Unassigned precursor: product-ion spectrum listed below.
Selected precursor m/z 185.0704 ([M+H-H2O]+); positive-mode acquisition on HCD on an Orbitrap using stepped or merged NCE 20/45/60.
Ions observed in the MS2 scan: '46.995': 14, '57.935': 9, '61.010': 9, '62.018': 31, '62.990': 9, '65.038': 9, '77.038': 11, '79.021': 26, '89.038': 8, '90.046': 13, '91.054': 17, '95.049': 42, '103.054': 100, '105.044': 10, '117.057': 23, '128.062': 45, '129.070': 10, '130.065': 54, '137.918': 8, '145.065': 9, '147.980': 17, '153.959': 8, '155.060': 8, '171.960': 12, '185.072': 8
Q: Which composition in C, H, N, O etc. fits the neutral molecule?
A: C11H10N2O2
Q: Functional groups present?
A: carboxylic acid, benzene ring, pyrazole
Q: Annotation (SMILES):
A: O=C(O)c1cc(-c2ccccc2C)n[nH]1
